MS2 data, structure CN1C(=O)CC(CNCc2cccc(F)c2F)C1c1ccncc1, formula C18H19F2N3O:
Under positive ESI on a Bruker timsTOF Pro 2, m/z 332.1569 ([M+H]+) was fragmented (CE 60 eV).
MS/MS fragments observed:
strong (above 30% of base peak): m/z 130.0655 [C9H8N+] 127.0358 [C7H5F2+] 105.0451 [C6H5N2+]
medium (5-30%): m/z 161.1067 [C10H13N2+] 147.0910 [C9H11N2+] 146.0834 [C9H10N2+] 145.0765 [C9H9N2+] 132.0806 [C9H10N+] 132.0681 [C8H8N2+] 120.0815 120.0683 [C7H8N2+] 118.0653 [C8H8N+] 117.0579 [C8H7N+] 107.0291 [C7H4F+] 106.0655 [C7H8N+] 103.0544 [C8H7+] 101.0199 93.0575 [C6H7N+] 80.0497 [C5H6N+] 77.0389 [C6H5+]
Collision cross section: 175.3
